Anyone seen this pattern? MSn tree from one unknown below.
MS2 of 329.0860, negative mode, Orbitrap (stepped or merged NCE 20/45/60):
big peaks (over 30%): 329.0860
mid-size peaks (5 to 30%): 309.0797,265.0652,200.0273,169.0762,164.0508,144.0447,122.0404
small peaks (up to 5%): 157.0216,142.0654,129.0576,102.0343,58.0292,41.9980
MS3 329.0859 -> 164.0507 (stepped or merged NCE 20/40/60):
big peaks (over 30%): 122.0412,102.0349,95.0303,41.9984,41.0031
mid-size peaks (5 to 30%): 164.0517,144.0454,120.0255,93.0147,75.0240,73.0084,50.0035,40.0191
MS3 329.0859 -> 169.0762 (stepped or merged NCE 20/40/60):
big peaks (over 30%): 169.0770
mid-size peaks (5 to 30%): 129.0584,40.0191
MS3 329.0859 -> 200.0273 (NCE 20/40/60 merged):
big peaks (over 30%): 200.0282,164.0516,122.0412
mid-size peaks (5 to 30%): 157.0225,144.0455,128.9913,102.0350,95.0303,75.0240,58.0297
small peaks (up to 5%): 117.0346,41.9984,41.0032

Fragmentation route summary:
C18H15ClFN2O- -(C7H6ClFO)-> C11H9N2-
- What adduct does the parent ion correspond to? [M-H]-
- What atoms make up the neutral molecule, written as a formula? C18H16ClFN2O
- Can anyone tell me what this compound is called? N-[(3-CHLORO-4-FLUOROPHENYL)METHYL]-3-(1H-INDOL-5-YL)PROPANAMIDE
- Predicted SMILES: O=C(CCc1ccc2[nH]ccc2c1)NCc1ccc(F)c(Cl)c1
